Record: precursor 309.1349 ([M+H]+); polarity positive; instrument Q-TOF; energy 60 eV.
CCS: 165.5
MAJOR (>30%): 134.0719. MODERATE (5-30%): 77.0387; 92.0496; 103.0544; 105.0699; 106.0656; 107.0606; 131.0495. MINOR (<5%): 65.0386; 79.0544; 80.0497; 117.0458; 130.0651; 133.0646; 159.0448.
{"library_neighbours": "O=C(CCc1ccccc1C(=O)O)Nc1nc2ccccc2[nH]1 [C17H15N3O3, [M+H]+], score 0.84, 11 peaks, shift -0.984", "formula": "C17H16N4O2", "diagnostic_ions": "77.0387 = phenyl", "groups": "amide; benzene ring; imidazole", "smiles": "NC(=O)c1ccc(CCC(=O)Nc2nc3ccccc3[nH]2)cc1", "name": "4-{2-[(1H-1,3-benzodiazol-2-yl)carbamoyl]ethyl}benzamide"}
